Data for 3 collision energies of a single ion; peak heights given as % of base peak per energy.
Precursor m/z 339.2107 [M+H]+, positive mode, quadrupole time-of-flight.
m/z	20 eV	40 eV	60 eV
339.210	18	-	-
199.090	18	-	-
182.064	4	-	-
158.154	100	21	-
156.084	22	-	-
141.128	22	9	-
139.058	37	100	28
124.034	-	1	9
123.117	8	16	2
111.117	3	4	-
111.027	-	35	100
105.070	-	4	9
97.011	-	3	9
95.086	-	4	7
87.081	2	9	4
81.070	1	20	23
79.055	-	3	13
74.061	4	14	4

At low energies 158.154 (C9H20NO+) dominates the spectrum; 111.027 (C6H7S+) does so at high energies.
Peak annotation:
199.090 C9H15N2OS+; 158.154 C9H20NO+; 156.084 C8H14NS+; 141.128 C9H17O+; 139.058 C8H11S+; 123.117 C9H15+; 111.027 C6H7S+; 81.070 C6H9+
Top-ranked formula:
C18H30N2O2S
Structural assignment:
Cc1ccc(CC(C)NC(=O)NC2CCOC(C(C)(C)C)C2)s1
